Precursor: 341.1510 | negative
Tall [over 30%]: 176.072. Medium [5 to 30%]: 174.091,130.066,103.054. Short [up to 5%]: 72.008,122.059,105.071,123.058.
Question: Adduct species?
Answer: [M-H]-
Question: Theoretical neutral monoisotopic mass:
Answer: 342.1580
Question: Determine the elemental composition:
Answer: C19H22N2O4
Question: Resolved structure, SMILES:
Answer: Cc1noc(C)c1C(C)CC(=O)N1Cc2ccccc2CC1C(=O)O
Question: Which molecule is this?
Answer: 2-[3-(3,5-dimethyl-1,2-oxazol-4-yl)butanoyl]-1,2,3,4-tetrahydroisoquinoline-3-carboxylic acid
Question: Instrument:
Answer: Bruker timsTOF Pro 2
Question: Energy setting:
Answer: 40 eV
Question: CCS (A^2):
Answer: 183.6
